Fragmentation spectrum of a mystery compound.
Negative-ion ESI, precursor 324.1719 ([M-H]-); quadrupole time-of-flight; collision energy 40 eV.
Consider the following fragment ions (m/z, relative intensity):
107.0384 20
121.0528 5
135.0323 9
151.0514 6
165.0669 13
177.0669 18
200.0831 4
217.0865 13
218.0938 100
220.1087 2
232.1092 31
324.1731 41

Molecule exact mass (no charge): 325.1790
Annotated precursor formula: C19H22N3O2-
For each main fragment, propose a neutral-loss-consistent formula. 232.1092 C12H14N3O2-; 218.0938 C11H12N3O2-; 107.0384 C6H5NO-
What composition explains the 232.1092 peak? C12H14N3O2-
What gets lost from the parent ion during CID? C7H8 (toluene) to 232.1092
Chemical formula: C19H23N3O2
IHD? 10
Substructures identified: amide, phenol, tertiary amine, benzene ring, pyridine, piperazine
Write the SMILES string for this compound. Cc1cncc(C(=O)N2CCN(C)C(Cc3ccccc3)C2)c1O
